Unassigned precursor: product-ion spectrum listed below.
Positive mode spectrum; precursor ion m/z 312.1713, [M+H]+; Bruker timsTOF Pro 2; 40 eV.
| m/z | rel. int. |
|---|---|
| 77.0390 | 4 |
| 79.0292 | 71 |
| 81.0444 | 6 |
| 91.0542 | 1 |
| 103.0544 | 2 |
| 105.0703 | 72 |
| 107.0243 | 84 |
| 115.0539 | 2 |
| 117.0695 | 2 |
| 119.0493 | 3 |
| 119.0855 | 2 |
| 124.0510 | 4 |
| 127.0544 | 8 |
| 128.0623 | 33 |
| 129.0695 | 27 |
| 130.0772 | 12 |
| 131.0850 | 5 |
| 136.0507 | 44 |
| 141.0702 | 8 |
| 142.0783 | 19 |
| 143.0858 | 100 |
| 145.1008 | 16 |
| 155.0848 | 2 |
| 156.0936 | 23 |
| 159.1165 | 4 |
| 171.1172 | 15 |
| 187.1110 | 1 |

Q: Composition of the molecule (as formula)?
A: C18H21N3O2
Q: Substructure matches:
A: amide; benzene ring
Q: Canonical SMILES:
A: Cc1ccc(C2OCCCC2CNC(=O)c2cnccn2)cc1
